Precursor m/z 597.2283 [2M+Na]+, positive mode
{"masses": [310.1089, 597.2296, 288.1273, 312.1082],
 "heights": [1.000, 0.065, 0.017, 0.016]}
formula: C13H21NO4S
instrument: Bruker timsTOF Pro 2
collision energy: stepped 20/40/60 eV
ccs: 223.2
